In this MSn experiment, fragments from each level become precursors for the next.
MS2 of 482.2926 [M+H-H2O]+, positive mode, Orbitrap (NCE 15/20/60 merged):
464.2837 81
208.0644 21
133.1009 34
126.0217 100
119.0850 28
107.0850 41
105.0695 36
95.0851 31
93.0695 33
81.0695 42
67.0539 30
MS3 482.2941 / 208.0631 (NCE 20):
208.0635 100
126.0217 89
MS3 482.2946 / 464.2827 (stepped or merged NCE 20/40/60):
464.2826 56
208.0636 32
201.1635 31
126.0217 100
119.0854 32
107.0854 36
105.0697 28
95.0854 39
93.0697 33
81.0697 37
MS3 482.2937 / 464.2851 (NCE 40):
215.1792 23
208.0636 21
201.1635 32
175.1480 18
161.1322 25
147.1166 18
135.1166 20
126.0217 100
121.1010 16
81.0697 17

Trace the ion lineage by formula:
C26H44NO5S+, minus C19H30O gives C7H14NO4S+
C26H44NO5S+, minus H2O gives C26H42NO4S+
C26H44NO5S+, minus H2O gives C26H42NO4S+
State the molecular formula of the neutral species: C26H45NO6S. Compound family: Lipids and lipid-like molecules > Steroids and steroid derivatives > Bile acids, alcohols and derivatives. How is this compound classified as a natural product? Terpenoids; Steroids; Cholane steroids. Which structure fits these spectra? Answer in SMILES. CC(CCC(=O)NCCS(=O)(=O)O)C1CCC2C3C(O)CC4CC(O)CCC4(C)C3CCC12C. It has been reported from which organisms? Homo sapiens.
